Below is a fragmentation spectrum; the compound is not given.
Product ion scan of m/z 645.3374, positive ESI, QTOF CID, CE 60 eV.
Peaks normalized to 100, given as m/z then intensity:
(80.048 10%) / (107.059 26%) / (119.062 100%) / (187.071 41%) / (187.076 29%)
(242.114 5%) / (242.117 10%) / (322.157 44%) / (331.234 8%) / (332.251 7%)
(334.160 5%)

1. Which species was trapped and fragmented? [2M+Na]+
2. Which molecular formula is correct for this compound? C17H21N5O
3. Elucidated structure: c1c(C)ccc2c1nc(NC(=O)c1cc(C)nn1CC)n2CC
4. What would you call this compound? 1-ethyl-N-(1-ethyl-5-methyl-1H-1,3-benzodiazol-2-yl)-3-methyl-1H-pyrazole-5-carboxamide
